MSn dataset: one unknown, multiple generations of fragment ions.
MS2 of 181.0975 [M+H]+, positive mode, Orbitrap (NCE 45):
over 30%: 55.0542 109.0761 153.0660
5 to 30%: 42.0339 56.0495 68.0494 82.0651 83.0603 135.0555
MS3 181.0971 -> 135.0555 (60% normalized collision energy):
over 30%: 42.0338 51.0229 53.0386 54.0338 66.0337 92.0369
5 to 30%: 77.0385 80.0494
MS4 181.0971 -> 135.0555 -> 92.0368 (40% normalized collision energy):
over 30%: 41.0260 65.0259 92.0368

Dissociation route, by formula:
C9H13N2O2+ -(C2H6O)-> C7H7N2O+ -(C2H3O)-> C5H4N2+
formula	C9H12N2O2
smiles	Cn1ncc(C2CCC2)c1C(=O)O
